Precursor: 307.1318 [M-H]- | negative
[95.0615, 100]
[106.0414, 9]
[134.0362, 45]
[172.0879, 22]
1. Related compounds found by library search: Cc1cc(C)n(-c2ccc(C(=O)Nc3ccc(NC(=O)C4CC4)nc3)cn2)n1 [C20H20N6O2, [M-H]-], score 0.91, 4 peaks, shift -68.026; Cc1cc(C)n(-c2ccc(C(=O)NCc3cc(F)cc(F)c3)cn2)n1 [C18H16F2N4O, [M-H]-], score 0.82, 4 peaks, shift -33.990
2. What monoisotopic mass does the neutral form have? 308.1386
3. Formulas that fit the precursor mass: C16H16N6O (+1.7 ppm), C12H21FN2O6 (+2.3 ppm), C15H21ClN4O (-4.3 ppm), C18H25ClS (+8.2 ppm); 35 CHNOPSFCl formulas within 10 ppm
4. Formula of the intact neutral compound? C16H16N6O
5. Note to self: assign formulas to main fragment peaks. 172.0879 C10H10N3-, 134.0362 C6H4N3O-, 95.0615 C5H7N2-
6. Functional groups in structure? amide; pyridine; pyrazole
7. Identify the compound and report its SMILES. Cc1cc(C)n(-c2ccc(C(=O)Nc3ccc(N)nc3)cn2)n1
8. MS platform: Bruker timsTOF Pro 2
9. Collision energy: 40 eV
10. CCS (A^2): 181.4
